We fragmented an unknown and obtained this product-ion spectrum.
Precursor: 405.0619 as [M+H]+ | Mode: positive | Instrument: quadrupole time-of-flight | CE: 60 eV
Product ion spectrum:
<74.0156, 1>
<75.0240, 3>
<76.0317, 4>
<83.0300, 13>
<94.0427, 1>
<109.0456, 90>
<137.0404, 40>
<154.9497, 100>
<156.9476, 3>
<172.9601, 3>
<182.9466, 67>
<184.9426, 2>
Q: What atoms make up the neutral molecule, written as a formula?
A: C19H18BrFN2O2
Q: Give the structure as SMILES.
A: Fc1cc(C)cc(C(=O)N2CCN(C(=O)c3ccc(Br)cc3)CC2)c1
Q: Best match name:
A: 1-(4-bromobenzoyl)-4-(3-fluoro-5-methylbenzoyl)piperazine
